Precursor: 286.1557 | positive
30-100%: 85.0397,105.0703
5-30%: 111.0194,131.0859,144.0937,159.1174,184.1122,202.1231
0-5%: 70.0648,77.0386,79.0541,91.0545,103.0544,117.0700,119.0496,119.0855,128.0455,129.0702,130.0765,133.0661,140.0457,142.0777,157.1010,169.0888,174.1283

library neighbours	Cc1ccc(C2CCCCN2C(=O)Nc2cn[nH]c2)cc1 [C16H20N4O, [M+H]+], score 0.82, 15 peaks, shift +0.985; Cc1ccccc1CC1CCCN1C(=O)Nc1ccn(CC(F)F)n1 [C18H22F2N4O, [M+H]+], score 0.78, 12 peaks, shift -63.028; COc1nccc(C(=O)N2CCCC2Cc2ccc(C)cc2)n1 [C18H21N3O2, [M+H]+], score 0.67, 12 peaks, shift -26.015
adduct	[M+H]+
neutral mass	285.1477
formula	C16H19N3O2
precursor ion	C16H20N3O2+
fragments	202.1231 C13H16NO+; 159.1174 C12H15+; 131.0859 C10H11+; 105.0703 C8H9+; 85.0397 C3H5N2O+
diagnostic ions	91.0545 = benzyl/tropylium
smiles	Cc1ccc(CC2CCCN2C(=O)Nc2ccon2)cc1
instrument	Bruker timsTOF Pro 2
collision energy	40 eV
ccs	158.3
